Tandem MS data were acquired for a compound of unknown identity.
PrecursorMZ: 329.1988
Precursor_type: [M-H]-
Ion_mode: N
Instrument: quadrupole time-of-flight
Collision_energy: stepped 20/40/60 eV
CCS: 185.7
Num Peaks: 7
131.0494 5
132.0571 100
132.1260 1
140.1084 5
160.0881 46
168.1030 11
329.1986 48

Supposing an [M-H]- ion, M works out to 329.1988 + 1.0073 = 330.2061 Da.
Of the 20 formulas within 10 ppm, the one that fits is C18H26N4O2 (+1.5 ppm, RDBE 8).
Product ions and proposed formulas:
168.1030 C9H14NO2-, loss of C9H11N3
160.0881 C9H10N3-, loss of C9H15NO2
140.1084 C8H14NO-, loss of C10H11N3O
132.0571 C7H6N3-, loss of C11H19NO2
Substructures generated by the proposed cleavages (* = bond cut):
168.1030 *C(=O)CCCNC(=O)C(C)(C)C
160.0881 *Nc1nc2ccccc2n1CC
140.1084 *CCCNC(=O)C(C)(C)C
132.0571 *Nc1nc2ccccc2n1*
We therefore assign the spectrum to CCn1c(NC(=O)CCCNC(=O)C(C)(C)C)nc2ccccc21, a compound of formula C18H26N4O2.
